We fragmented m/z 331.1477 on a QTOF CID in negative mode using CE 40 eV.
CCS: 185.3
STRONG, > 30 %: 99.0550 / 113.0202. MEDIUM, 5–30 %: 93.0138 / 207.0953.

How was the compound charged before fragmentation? [M+HCOO]-. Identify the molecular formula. C14H20F2N2O2. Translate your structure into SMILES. CC(O)CNC(=O)NC(c1ccc(F)cc1F)C(C)C.
